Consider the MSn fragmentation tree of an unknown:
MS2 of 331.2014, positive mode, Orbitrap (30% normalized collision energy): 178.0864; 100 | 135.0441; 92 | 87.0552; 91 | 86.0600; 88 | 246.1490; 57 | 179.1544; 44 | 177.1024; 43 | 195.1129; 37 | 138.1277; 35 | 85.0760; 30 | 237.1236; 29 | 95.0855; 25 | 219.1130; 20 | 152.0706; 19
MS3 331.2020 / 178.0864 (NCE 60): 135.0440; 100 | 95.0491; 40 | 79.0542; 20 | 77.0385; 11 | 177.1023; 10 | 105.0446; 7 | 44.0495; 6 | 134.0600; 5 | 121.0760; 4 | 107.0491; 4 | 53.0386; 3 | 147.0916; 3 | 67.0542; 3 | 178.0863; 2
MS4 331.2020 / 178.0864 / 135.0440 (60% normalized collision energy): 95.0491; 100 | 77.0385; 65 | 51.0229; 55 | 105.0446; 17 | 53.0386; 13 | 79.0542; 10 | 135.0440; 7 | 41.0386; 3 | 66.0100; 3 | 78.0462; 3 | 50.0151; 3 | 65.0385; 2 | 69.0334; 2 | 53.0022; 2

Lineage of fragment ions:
C19H27N2O3+, minus C9H15NO gives C10H12NO2+, minus C2H5N gives C8H7O2+
Adduct: [M+H]+
Formula: C19H26N2O3
Smiles: O=C(C)N1CCN(C(=O)c2occ3c2CCC3)CC12CCCCC2
